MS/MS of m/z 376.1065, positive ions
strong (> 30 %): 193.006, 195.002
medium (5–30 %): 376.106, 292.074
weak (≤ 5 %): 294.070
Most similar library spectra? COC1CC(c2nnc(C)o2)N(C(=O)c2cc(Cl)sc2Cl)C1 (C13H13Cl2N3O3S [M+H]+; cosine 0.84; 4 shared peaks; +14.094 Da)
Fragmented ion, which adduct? [M+H]+
If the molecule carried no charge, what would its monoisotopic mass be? 375.0986
Candidate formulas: C18H18ClN3O4 (+1.7 ppm), C14H11F2N9O2 (-3.1 ppm), C11H21NO13 (-5.5 ppm), C15H19ClF5NO2 (-8.6 ppm); 125 CHNOPSFCl formulas within 10 ppm
Which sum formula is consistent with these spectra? C18H18ClN3O4
Annotate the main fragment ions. 292.074 C15H15ClNO3+; 193.006 C10H6ClO2+
Suggested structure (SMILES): C1(c2nnc(C)o2)CC(OC)CN1C(=O)C1=Cc2cc(Cl)ccc2OC1
Instrument: Bruker timsTOF Pro 2
Collision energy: 20 eV
Collision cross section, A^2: 190.0
